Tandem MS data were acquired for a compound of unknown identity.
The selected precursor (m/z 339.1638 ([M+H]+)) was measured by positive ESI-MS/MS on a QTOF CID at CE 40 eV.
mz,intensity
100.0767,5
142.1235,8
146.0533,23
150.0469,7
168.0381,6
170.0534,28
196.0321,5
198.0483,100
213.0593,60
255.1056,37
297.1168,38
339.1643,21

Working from [M+H]+: M = 339.1638 - 1.0073 = 338.1565 Da.
Formula: C16H20F2N4O2, +3.2 ppm, RDBE 8 (one of 44 candidates at 10 ppm).
Explaining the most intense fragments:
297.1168 C13H15F2N4O2+, loss of propene (C3H6)
255.1056 C11H13F2N4O+, loss of C5H8O
213.0593 C8H7F2N4O+, loss of C8H14O
198.0483 C8H6F2N3O+, loss of C8H15NO
170.0534 C7H6F2N3+, loss of C9H15NO2
Fragment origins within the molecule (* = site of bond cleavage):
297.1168 *N(C(=O)c1ccc2nnc(C(F)F)n2c1)C1CCOCC1
255.1056 *N(C(=O)c1ccc2nnc(C(F)F)n2c1)C(C)C
213.0593 *N(*)C(=O)c1ccc2nnc(C(F)F)n2c1
198.0483 *C(=O)c1ccc2nnc(C(F)F)n2c1
Solution: 3-(difluoromethyl)-N-(oxan-4-yl)-N-(propan-2-yl)-[1,2,4]triazolo[4,3-a]pyridine-6-carboxamide (C16H20F2N4O2), SMILES CC(C)N(C(=O)c1ccc2nnc(C(F)F)n2c1)C1CCOCC1.
